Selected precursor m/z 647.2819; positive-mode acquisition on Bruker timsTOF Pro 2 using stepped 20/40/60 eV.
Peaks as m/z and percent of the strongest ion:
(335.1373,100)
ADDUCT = [2M+Na]+
FORMULA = C18H20N2O3
